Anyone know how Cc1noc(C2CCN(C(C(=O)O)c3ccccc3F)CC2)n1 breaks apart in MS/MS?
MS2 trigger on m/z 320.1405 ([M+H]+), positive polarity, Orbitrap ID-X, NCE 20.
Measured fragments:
mz,intensity
125.0396,3
153.0345,10
168.1131,11
264.1026,2
274.1351,30
320.1404,100
